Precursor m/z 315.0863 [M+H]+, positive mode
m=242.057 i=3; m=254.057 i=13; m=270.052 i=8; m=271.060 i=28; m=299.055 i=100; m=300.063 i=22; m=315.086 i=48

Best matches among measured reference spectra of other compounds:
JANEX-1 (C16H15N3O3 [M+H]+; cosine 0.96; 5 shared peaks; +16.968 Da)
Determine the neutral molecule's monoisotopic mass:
314.0790
Formulas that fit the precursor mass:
C17H14O6 (0.0 ppm), C9H16ClFN4O5 (-1.0 ppm), C12H23ClO3S2 (+4.2 ppm), C14H6N10 (+4.2 ppm), C18H15FO2S (+4.3 ppm); 36 CHNOPSFCl formulas within 5 ppm
Formula:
C17H14O6
Label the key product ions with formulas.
300.063 C16H12O6+; 299.055 C16H11O6+; 271.060 C15H11O5+
Precursor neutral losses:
CH3 (a methyl radical) to 300.063
Compound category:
Phenylpropanoids and polyketides / Flavonoids
What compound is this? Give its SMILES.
COc1cc(O)c2c(=O)cc(-c3ccc(O)c(OC)c3)oc2c1
Name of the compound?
Velutin
Taxa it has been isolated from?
Lethedon tannensis, Artemisia gmelinii, Vernonanthura nudiflora and others
Instrument:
Orbitrap ID-X
Energy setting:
NCE 45
